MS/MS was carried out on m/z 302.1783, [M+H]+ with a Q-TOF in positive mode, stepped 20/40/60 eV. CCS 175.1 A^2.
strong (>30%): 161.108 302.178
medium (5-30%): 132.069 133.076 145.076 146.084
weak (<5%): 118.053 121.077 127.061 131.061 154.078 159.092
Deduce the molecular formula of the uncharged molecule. C16H20FN5
What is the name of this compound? 4-ethyl-5-fluoro-6-[4-(4-methylpyrimidin-2-yl)piperidin-1-yl]pyrimidine
Write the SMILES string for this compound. c1(C)ccnc(C2CCN(c3ncnc(CC)c3F)CC2)n1
